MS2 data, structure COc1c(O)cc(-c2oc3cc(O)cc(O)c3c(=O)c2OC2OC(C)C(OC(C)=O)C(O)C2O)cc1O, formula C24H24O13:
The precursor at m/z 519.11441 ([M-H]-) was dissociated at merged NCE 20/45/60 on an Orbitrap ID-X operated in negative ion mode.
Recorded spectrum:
#Product m/z;RA (%);assignment
215.03445;3;C12H7O4-
243.02853;4;C13H7O5-
259.02341;6;C13H7O6-
271.02333;12;C14H7O6-
287.01831;63;C14H7O7-
315.01289;100;C15H7O8-
316.02061;34;C15H8O8-
331.04437;14;C16H11O8-
519.11316;9;C24H23O13-
